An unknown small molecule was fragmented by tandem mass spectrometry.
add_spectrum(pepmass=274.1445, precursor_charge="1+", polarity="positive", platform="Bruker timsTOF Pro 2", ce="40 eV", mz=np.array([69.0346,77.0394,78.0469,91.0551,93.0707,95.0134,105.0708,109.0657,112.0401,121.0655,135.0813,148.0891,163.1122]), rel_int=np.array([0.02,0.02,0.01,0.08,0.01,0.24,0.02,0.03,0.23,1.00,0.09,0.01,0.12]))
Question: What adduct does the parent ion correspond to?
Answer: [M+H]+
Question: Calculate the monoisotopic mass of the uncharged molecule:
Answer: 273.1365
Question: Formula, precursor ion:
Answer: C16H20NO3+
Question: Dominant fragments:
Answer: 163.1122 C11H15O+; 121.0655 C8H9O+; 112.0401 C5H6NO2+; 95.0134 C5H3O2+; 91.0551 C7H7+
Question: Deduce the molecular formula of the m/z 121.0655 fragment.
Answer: C8H9O+
Question: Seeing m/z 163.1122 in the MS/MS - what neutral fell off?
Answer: C5H5NO2
Question: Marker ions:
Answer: 121.0655 = methoxybenzyl, 91.0551 = benzyl/tropylium, 77.0394 = phenyl
Question: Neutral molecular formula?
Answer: C16H19NO3
Question: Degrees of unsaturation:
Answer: 8
Question: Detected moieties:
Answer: amide; methoxy; benzene ring; furan
Question: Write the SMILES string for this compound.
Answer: COc1ccc(CC(C)(C)NC(=O)c2ccoc2)cc1
Question: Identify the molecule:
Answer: N-[1-(4-methoxyphenyl)-2-methylpropan-2-yl]furan-3-carboxamide
